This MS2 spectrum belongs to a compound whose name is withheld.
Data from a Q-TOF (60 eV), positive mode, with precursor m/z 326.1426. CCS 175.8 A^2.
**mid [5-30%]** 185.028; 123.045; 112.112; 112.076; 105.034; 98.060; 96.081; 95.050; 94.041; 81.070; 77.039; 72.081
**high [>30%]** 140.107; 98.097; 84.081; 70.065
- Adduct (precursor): [M+H]+
- What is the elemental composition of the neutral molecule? C16H23NO4S
- Compound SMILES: CS(=O)(=O)c1cccc(OCC(=O)N2CCCCCCC2)c1
